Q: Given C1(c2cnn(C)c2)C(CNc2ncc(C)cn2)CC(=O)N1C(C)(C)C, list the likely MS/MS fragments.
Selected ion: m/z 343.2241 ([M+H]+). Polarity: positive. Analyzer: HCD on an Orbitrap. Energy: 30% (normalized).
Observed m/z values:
BIG PEAKS, >30%:
122.071 [C6H8N3+] 166.098 [C8H12N3O+] 178.098 [C9H12N3O+] 222.160 [C12H20N3O+]
SMALL PEAKS, <5%:
95.060 [C5H7N2+] 121.076 [C7H9N2+] 149.071 [C8H9N2O+] 161.071 [C9H9N2O+] 234.160 [C13H20N3O+]
